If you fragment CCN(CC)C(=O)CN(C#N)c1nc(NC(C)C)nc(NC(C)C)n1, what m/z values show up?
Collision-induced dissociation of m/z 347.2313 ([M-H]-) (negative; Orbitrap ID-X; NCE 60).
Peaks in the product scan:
data <- data.frame(mz_values = c(66.0091, 83.0608, 96.0561, 123.0305, 150.0538, 154.0977, 179.0928, 232.0941),
  intensity_values = c(25, 100, 11, 9, 18, 14, 13, 22),
  annotation = c(NA, NA, "C4H6N3-", NA, NA, "C7H12N3O-", NA, "C9H10N7O-"))
